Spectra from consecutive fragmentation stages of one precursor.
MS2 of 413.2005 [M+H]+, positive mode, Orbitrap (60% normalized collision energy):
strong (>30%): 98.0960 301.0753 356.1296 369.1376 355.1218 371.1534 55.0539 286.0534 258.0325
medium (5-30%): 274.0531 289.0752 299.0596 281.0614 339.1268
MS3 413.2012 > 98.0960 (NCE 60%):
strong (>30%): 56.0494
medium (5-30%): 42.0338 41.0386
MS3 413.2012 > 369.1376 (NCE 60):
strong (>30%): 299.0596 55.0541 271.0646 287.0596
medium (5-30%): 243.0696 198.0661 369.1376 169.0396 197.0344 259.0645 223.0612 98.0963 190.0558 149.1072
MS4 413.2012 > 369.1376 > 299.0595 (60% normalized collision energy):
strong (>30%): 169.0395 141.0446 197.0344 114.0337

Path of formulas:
C22H29N4O2S+ -(C16H17N3O2S)-> C6H12N+
C22H29N4O2S+ -(C3H8)-> C19H21N4O2S+ -(C5H10)-> C14H11N4O2S+
Q: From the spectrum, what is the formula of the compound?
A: C22H28N4O2S
Q: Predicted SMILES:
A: CCCOc1ccc(-c2nc(SC)nc(N3CCC(C)CC3)c2C#N)cc1OC
